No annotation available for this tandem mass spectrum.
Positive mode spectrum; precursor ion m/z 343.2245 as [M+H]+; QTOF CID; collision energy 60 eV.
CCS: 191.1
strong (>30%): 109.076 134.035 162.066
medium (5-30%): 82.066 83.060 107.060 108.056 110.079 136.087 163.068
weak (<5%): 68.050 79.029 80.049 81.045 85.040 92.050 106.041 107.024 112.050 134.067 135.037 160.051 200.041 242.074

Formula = C18H26N6O
Smiles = Cc1nn(C(C)(C)C)cc1C(C)NC(=O)Nc1cnc(C2CC2)nc1
